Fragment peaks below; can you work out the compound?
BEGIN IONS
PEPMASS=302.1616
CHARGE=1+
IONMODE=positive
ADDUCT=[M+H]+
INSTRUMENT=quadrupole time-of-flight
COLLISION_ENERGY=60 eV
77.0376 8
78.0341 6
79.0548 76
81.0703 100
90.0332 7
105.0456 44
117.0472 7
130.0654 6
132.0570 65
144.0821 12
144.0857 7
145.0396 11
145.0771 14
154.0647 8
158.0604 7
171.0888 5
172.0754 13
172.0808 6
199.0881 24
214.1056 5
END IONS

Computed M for [M+H]+: 302.1616 - 1.0073 = 301.1543
23 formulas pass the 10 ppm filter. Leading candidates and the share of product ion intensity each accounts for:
C15H19N5O2 +1.5 ppm, 92%
C10H20ClN9 +4.3 ppm, 62%
C13H18F3N5 +9.6 ppm, 81%
Note: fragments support C15H19N5O2 best. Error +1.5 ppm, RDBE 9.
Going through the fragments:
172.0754 C11H10NO+, loss of C4H10N4O
144.0821 C10H10N+, loss of C5H10N4O2
81.0703 C6H9+, loss of C9H11N5O2
79.0548 C6H7+, loss of C9H13N5O2
77.0376 C6H5+, loss of C9H15N5O2; phenyl
Answer: 1-(2-methoxyethyl)-N-[4-(1H-1,2,3,4-tetrazol-5-yl)phenyl]cyclobutane-1-carboxamide; C15H19N5O2; COCCC1(C(=O)Nc2ccc(-c3nnn[nH]3)cc2)CCC1
